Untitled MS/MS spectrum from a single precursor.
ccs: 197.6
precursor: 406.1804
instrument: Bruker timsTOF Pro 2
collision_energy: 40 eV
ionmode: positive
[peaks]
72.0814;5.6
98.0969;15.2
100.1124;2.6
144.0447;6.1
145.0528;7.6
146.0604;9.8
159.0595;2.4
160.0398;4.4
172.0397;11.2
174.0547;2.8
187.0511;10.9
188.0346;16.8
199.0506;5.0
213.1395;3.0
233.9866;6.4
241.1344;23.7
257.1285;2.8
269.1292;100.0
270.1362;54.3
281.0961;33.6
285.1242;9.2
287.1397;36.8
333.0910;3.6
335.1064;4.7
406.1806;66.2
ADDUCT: [M+H]+
NEUTRAL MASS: 405.1722
PRECURSOR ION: C20H28N3O4S+
FRAGMENTS: 281.0961 C13H17N2O3S+; 270.1362 C16H18N2O2+; 269.1292 C16H17N2O2+
FORMULA: C20H27N3O4S
RDBE: 9
GROUPS: amide, phenol, sulfonamide, benzene ring, pyridine
SMILES: CCN(CC)S(=O)(=O)c1ccc2nc(O)cc(C(=O)N3CCCCCC3)c2c1
